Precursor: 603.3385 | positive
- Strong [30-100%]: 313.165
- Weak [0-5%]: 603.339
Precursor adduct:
[2M+Na]+
Which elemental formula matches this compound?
C15H22N4O2
MS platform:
Bruker timsTOF Pro 2
Collision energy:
20/40/60 eV combined
CCS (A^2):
233.1
